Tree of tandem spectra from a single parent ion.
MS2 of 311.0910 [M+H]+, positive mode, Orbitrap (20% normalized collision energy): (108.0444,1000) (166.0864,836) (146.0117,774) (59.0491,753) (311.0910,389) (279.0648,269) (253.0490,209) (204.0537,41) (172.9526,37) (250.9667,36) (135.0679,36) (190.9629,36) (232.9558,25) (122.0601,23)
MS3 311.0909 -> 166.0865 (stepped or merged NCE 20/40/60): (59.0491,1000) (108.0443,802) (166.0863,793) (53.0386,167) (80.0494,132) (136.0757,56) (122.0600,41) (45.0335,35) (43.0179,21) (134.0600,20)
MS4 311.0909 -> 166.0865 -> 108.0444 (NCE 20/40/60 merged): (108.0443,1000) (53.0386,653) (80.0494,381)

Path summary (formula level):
C13H16ClN4O3+ -(C4H4ClN3O)-> C9H12NO2+ -(C3H6O)-> C6H6NO+
1. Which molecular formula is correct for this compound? C13H15ClN4O3
2. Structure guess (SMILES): COCCOc1ccc(CNc2cn[nH]c(=O)c2Cl)cn1
